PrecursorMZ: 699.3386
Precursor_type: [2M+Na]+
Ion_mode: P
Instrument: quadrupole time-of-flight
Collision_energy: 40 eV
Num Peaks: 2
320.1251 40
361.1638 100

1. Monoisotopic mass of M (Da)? 338.1743
2. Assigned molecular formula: C19H22N4O2
3. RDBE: 11
4. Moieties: amide, benzene ring, pyrrolidine, pyrimidine
5. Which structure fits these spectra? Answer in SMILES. C=CCOc1ccccc1CNC(=O)c1ccnc(N2CCCC2)n1
6. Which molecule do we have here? N-{[2-(prop-2-en-1-yloxy)phenyl]methyl}-2-(pyrrolidin-1-yl)pyrimidine-4-carboxamide
